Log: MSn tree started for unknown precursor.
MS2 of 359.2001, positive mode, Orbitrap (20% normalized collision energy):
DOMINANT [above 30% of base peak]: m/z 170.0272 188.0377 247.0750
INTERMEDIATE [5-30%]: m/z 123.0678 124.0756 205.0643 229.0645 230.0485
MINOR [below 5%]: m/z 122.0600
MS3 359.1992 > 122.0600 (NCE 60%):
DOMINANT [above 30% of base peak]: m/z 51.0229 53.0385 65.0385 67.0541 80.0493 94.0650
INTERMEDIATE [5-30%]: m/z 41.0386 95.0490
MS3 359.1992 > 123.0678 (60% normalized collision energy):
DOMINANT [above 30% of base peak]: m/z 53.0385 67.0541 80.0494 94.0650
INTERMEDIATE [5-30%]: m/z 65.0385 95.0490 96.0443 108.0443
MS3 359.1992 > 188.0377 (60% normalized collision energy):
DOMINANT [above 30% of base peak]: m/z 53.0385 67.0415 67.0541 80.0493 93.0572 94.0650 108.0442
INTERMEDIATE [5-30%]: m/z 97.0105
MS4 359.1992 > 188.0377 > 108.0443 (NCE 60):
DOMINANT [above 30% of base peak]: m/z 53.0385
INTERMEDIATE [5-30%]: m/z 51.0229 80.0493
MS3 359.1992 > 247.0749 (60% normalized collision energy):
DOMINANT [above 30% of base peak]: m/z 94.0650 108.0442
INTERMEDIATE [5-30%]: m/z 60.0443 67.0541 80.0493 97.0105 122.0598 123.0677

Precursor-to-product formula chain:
C17H31N2O4S+ -(C10H23NO3S)-> C7H8NO+
C17H31N2O4S+ -(C10H22NO3S)-> C7H9NO+
C17H31N2O4S+ -(C10H21NO)-> C7H10NO3S+ -(CH4O2S)-> C6H6NO+
C17H31N2O4S+ -(C8H16)-> C9H15N2O4S+
Question: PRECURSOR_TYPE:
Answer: [M+H]+
Question: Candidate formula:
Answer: C17H30N2O4S
Question: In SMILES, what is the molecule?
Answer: C(C)(=O)N1CC2(C1)C(C(=O)NC(C)(C)CC(C)(C)C)CCS2(=O)=O
Question: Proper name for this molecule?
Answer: 2-acetyl-5,5-dioxo-N-(2,4,4-trimethylpentan-2-yl)-5lambda6-thia-2-azaspiro[3.4]octane-8-carboxamide
